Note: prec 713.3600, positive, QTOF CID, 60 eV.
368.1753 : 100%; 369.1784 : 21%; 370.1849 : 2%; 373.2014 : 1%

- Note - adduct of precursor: [2M+Na]+
- From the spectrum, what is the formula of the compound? C19H24FN3O2
- What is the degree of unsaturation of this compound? 9
